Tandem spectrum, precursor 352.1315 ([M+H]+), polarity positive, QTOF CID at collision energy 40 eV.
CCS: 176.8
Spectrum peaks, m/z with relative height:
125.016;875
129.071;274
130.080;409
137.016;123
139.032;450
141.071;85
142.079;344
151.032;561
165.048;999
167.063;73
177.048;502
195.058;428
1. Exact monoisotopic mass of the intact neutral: 351.1237
2. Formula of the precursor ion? C18H23ClNO4+
3. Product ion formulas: 195.058 C11H12ClO+; 177.048 C11H10Cl+; 165.048 C10H10Cl+; 151.032 C9H8Cl+; 142.079 C11H10+; 139.032 C8H8Cl+; 130.080 C10H10+; 125.016 C7H6Cl+
4. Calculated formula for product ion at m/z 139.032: C8H8Cl+
5. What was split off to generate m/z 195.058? C7H11NO3
6. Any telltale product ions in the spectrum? 125.016 = chlorobenzyl
7. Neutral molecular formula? C18H22ClNO4
8. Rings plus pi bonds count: 8
9. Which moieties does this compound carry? carboxylic acid, amide, benzene ring, piperidine, aryl chloride
10. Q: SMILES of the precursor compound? O1CCC(C(=O)N2CCC(C(=O)O)CC2)(c2cccc(Cl)c2)CC1
11. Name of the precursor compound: 1-[4-(3-chlorophenyl)oxane-4-carbonyl]piperidine-4-carboxylic acid
